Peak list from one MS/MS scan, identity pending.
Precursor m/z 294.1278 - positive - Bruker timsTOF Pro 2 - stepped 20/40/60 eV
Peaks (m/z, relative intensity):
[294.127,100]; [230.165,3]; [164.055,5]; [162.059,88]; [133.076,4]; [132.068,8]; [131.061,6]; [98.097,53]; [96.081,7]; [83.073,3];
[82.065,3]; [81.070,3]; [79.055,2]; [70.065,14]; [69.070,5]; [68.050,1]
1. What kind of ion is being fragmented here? [M+H]+
2. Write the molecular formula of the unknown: C14H19N3O2S
3. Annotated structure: Cc1nc2ccccc2n1S(=O)(=O)N1CCCCCC1
4. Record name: 1-(azepane-1-sulfonyl)-2-methyl-1H-1,3-benzodiazole
